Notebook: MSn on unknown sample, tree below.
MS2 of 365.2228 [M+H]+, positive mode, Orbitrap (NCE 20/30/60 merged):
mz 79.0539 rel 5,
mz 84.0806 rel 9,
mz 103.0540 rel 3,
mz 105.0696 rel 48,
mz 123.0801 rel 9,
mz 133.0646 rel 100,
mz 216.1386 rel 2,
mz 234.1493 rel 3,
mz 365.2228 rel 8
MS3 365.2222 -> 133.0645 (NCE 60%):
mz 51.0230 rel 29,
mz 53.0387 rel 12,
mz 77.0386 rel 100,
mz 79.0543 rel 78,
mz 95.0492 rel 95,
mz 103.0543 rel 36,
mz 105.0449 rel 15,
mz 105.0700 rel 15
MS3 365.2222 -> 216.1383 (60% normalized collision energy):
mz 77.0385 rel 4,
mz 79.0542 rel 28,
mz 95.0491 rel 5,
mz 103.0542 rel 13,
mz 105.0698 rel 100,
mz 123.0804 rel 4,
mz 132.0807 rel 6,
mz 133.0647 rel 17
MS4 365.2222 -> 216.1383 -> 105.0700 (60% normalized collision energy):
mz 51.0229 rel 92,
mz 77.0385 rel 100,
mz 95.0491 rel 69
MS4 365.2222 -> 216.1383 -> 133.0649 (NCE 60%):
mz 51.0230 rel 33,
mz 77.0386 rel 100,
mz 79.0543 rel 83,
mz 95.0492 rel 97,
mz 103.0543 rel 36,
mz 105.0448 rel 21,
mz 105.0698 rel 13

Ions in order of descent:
C23H29N2O2+ -(C14H20N2O)-> C9H9O+
C23H29N2O2+ -(C9H11NO)-> C14H18NO+ -(C6H9NO)-> C8H9+
C23H29N2O2+ -(C9H11NO)-> C14H18NO+ -(C5H9N)-> C9H9O+
Question: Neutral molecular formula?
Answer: C23H28N2O2
Question: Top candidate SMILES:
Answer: Cc1cccc(C(=O)NC2(C)CCN(C(=O)c3cccc(C)c3C)C2)c1C
